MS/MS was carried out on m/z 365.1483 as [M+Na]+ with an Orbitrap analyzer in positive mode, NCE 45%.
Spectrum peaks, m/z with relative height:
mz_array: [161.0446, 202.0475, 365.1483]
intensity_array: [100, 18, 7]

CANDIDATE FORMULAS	C12H22N8O2S (+1.3 ppm), C22H21F3 (-1.3 ppm), C19H22N2O4 (+3.3 ppm), C19H22F4O (-4.7 ppm); 28 CHNOPSFCl formulas within 5 ppm
FORMULA	C19H22N2O4
GROUPS	amide; methoxy; benzene ring; pyridine; morpholine
SMILES	COc1cn(CC(=O)N2CCOC(c3ccccc3)C2)c(C)cc1=O
